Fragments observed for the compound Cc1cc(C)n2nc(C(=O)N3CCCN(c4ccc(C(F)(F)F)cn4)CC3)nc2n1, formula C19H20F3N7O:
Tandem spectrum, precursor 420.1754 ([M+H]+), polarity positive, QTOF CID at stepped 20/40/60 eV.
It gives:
strong (>30%): 175.0625 [C8H7N4O+] 232.1199 [C11H14N5O+] 400.1701 [C19H20F2N7O+] 420.1766 [C19H21F3N7O+]
medium (5-30%): 107.0613 174.0780 181.0580 203.0801 [C9H10F3N2+] 204.0886 [C9H10N5O+] 218.1043 [C10H12N5O+] 258.1353 [C13H16N5O+]
weak (<5%): 183.0732 [C9H9F2N2+] 189.0636 [C8H8F3N2+] 201.0638 [C9H8F3N2+] 230.1019 [C11H12N5O+] 259.1323
Collision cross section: 193.7
